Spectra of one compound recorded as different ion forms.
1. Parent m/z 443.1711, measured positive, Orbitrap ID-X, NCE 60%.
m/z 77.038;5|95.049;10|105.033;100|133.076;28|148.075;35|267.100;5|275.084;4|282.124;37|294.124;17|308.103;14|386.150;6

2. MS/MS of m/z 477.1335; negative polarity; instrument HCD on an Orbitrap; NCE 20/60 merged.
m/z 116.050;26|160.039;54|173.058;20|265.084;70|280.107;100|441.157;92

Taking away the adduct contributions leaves 442.1638 from 443.1711 as [M+H]+, 442.1641 from 477.1335 as [M+Cl]-.
Based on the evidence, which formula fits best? C25H22N4O4
Note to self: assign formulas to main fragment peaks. from the [M+H]+ precursor, 308.103 C17H14N3O3+; 294.124 C17H16N3O2+; 282.124 C16H16N3O2+; 133.076 C8H9N2+; 105.033 C7H5O+
Identify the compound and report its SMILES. COc1ccc(-n2c(C)nc3ccc(NC(=O)CNC(=O)c4ccccc4)cc3c2=O)cc1
